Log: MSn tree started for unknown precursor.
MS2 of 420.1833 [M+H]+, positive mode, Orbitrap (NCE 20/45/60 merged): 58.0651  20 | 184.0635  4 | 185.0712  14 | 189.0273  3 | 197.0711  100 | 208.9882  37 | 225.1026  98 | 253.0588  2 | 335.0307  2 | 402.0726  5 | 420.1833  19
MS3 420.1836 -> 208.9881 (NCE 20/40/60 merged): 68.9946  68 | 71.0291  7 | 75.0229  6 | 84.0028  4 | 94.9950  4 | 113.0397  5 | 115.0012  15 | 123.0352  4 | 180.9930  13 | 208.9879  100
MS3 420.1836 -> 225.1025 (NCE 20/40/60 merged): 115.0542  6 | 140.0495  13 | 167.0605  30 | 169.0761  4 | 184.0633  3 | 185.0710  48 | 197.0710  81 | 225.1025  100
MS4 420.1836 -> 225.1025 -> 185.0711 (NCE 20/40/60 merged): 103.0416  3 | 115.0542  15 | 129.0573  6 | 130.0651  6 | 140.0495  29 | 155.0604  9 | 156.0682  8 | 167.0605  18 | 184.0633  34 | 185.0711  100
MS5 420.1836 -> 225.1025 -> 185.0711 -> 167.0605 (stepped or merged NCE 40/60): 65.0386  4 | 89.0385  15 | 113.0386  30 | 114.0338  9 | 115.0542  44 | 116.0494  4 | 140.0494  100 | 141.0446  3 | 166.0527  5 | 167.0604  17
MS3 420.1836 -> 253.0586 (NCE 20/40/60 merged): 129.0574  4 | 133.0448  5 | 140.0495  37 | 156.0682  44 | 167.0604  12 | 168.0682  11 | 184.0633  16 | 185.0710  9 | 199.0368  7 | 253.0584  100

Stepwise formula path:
C25H27ClN3O+ -(C11H14ClN)-> C14H13N2O+ -(C3H4)-> C11H9N2O+ -(H2O)-> C11H7N2+
1. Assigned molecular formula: C25H26ClN3O
2. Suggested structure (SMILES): c1cc2c(=O)n(CCCN3CCC(c4ccc(Cl)cc4)CC3)c3ccccc3n2c1
